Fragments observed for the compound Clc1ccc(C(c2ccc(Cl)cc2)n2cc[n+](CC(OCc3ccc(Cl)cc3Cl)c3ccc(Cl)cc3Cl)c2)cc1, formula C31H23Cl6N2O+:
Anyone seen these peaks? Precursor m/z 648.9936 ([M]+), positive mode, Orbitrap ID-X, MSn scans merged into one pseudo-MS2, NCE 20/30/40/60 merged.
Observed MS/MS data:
Large (> 30 %): 235.0078, 165.0700. Medium (5–30 %): 200.0388, 199.0311, 164.0622, 163.0543, 139.0543, 115.0543.
